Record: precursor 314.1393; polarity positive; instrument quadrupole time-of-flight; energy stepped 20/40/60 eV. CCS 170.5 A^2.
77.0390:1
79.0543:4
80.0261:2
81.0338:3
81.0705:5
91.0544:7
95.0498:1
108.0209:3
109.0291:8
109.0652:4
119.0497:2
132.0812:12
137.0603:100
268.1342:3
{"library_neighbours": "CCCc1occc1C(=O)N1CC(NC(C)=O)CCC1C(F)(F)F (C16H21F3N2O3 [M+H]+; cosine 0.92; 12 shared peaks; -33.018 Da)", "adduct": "[M+H]+", "neutral_mass": "313.1314", "candidate_formulas": "C18H19NO4 (+2.0 ppm), C8H17F2N7O4 (+3.2 ppm), C8H18ClF2N9 (-6.9 ppm), C9H18F3N7S (+7.6 ppm); 37 CHNOPSFCl formulas within 10 ppm", "formula": "C18H19NO4", "fragments": "137.0603 C8H9O2+; 132.0812 C9H10N+; 109.0291 C6H5O2+", "rdbe": "10", "smiles": "CCCc1occc1C(=O)N1CCc2ccccc2C1C(=O)O", "name": "2-(2-propylfuran-3-carbonyl)-1,2,3,4-tetrahydroisoquinoline-1-carboxylic acid"}
